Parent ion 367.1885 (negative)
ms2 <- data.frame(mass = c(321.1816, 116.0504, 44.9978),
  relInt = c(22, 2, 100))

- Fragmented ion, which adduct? [M+HCOO]-
- Which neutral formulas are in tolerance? C10H26N8O2S (+1.1 ppm), C15H31FN2S2 (-3.0 ppm), C17H26N2O4 (+3.2 ppm); 12 CHNOPSFCl formulas within 5 ppm
- Which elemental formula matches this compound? C17H26N2O4
- Annotate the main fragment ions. 321.1816 C17H25N2O4-
- Report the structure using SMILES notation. COCC(O)CN(CCO)CC(O)Cn1ccc2ccccc21
- Give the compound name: 1-[(2-HYDROXY-3-METHOXYPROPYL)(2-HYDROXYETHYL)AMINO]-3-(1H-INDOL-1-YL)PROPAN-2-OL
- Instrument: Orbitrap ID-X
- Energy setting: NCE 15
